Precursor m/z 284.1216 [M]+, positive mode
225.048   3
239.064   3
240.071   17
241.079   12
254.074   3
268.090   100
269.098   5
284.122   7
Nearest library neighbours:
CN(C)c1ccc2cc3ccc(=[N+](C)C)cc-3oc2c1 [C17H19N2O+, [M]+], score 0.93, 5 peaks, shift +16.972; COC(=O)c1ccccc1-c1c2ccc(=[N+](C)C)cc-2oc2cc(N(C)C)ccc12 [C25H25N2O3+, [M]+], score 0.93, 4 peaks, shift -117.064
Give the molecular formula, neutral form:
C16H18N3S+
Any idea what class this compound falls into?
Benzothiazines
Which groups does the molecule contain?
aniline nitrogen; benzene ring
Putative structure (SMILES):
CN(C)c1ccc2nc3ccc(=[N+](C)C)cc-3sc2c1
Assigned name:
3-N,3-N,7-N,7-N-tetramethylphenothiazin-5-ium-3,7-diamine
Instrument:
Orbitrap ID-X
Energy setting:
NCE 60
